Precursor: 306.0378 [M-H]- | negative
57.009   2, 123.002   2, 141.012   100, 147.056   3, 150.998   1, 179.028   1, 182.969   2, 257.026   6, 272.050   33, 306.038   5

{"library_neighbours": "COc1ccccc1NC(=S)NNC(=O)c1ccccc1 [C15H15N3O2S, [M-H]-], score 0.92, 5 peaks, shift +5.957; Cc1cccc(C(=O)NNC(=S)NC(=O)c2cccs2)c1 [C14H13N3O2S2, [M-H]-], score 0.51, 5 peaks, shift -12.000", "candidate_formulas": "C13H13N3O2S2 (+0.5 ppm), C13H10F5NS (-1.1 ppm), C11H15FNO4PS (+2.4 ppm), C7H11Cl2N9O (-4.2 ppm), C8H14ClF3N3O2P (-4.4 ppm); 37 CHNOPSFCl formulas within 5 ppm", "formula": "C13H13N3O2S2", "fragments": "141.012 C5H5N2OS-", "name": "1-(4-methoxyphenyl)-3-(thiophene-2-carbonylamino)thiourea", "smiles": "COc1ccc(NC(=S)NNC(=O)c2cccs2)cc1", "instrument": "Orbitrap ID-X", "collision_energy": "20% (normalized)"}
